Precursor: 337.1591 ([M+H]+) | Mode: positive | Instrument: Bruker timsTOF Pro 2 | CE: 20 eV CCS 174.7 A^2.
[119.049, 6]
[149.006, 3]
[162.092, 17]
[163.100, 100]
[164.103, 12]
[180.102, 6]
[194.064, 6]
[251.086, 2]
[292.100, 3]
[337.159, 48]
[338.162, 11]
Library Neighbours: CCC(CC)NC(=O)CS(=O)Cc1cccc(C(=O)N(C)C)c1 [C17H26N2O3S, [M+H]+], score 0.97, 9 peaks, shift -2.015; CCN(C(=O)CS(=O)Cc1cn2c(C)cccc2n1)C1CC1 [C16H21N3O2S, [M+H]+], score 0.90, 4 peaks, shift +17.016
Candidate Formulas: C10H24N8OS2 (+1.1 ppm), C25H20O (+1.2 ppm), C17H24N2O3S (+3.2 ppm), C18H17FN6 (+5.8 ppm); 49 CHNOPSFCl formulas within 10 ppm
Formula: C17H24N2O3S
Fragments: 292.100 C15H18NO3S+, 194.064 C10H12NOS+, 163.100 C10H13NO+, 162.092 C10H12NO+, 119.049 C8H7O+
Smiles: CN(C)C(=O)c1cccc(CS(=O)CC(=O)NC2CCCC2)c1
